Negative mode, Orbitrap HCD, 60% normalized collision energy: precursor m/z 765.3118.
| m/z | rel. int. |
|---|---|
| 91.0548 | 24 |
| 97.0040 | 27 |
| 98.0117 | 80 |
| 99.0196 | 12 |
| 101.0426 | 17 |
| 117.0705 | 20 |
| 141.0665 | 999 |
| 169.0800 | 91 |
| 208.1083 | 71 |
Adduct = [M+HCOO]-
Neutral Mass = 720.3128
Formula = C37H48N6O5S2
Precursor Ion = C38H49N6O7S2-
Fragments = 169.0800 C8H13N2S-; 141.0665 C6H9N2O2-
Class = Amino acids, peptides, and analogues
Smiles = C(C(Cc1ccccc1)NC(=O)C(NC(=O)N(C)Cc1csc(C(C)C)n1)C(C)C)C(O)C(Cc1ccccc1)NC(=O)OCc1cncs1
Name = ritonavir
